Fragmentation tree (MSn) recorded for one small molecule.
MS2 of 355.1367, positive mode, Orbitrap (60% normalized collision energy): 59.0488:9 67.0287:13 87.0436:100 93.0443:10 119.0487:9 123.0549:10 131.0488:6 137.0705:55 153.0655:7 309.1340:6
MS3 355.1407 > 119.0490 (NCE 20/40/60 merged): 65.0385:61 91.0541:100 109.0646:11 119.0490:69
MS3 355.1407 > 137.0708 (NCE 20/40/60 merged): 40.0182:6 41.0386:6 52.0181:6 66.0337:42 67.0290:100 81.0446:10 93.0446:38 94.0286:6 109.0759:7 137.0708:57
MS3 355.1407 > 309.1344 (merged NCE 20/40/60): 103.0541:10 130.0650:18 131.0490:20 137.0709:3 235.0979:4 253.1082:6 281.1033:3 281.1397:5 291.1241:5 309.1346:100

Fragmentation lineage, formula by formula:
C16H18F3N4O2+ -(CH2O2)-> C15H16F3N4+
Q: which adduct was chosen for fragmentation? [M+NH4]+. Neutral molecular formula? C16H14F3N3O2. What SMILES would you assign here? CC(C(=O)N1Cc2ccccc2C1)n1nc(C(F)(F)F)ccc1=O.
